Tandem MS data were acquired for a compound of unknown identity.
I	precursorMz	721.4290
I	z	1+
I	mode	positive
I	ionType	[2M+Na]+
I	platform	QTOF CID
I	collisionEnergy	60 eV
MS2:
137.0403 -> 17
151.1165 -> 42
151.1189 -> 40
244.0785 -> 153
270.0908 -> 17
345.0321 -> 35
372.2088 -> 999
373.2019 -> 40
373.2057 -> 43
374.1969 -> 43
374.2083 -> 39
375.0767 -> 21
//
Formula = C19H31N3OS
Smiles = CC(C)Sc1ccc(C(C)NC(=O)N2CCC(CN(C)C)C2)cc1
